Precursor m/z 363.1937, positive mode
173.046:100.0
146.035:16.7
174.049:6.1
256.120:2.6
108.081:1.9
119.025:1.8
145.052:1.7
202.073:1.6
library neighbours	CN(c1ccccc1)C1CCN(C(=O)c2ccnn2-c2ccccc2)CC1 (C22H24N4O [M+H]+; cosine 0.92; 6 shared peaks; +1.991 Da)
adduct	[M+H]+
candidate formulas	C20H22N6O (+2.5 ppm), C25H24F2 (+5.0 ppm), C16H28ClFN4O2 (-5.7 ppm), C12H29ClF2N6S (+9.2 ppm); 55 CHNOPSFCl formulas within 10 ppm
formula	C20H22N6O
fragments	173.046 C8H5N4O+
smiles	n1cc(C(=O)N2CCC(Nc3cccc(C)c3)CC2)ccc1-n1cncn1
instrument	Bruker timsTOF Pro 2
collision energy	40 eV
ccs	194.4
